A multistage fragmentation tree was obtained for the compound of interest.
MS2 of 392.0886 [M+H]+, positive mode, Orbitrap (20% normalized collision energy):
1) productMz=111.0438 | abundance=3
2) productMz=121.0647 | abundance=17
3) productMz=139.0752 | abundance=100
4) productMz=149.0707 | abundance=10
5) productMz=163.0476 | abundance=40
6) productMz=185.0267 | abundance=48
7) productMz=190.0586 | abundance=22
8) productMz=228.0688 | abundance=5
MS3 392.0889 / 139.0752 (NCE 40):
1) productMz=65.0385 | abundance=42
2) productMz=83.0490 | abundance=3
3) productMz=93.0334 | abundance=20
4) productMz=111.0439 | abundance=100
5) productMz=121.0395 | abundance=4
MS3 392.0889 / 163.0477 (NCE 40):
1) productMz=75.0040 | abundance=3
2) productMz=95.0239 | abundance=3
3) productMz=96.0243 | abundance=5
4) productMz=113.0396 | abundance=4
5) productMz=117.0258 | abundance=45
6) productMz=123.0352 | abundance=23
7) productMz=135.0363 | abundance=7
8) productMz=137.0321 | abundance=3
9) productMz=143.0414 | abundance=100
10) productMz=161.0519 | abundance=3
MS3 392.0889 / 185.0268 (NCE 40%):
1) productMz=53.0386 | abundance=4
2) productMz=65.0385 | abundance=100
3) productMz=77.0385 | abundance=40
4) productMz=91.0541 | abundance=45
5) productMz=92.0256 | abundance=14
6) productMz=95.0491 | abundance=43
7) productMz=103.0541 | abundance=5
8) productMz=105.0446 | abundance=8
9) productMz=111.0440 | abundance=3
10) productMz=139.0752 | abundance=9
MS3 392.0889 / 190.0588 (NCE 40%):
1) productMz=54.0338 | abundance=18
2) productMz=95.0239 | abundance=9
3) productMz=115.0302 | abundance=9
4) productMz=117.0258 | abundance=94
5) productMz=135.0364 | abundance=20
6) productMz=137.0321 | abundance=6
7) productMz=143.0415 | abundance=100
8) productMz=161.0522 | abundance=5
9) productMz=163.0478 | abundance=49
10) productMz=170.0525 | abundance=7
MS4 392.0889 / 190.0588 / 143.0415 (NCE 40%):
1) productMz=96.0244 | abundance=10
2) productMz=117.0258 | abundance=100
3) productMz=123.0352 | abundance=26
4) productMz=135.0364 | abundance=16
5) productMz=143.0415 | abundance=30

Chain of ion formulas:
C15H17F3N3O4S+, minus C9H11NO4S gives C6H6F3N2+
C15H17F3N3O4S+, minus C7H8F3N3O gives C8H9O3S+
C15H17F3N3O4S+, minus C8H10O4S gives C7H7F3N3+, minus CH2FN gives C6H5F2N2+
Formula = C15H16F3N3O4S
Smiles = CCOc1cccc(S(=O)(=O)NC(=O)C(C)n2ccc(C(F)(F)F)n2)c1
